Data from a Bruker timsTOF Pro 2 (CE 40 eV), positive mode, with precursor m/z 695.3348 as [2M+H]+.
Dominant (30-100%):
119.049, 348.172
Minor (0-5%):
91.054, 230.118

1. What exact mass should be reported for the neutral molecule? 347.1634
2. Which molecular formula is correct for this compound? C21H21N3O2
3. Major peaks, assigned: 348.172 C21H22N3O2+; 119.049 C8H7O+
4. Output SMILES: Cc1ccccc1C(=O)N1CCC(C(=O)Nc2cccc(C#N)c2)CC1
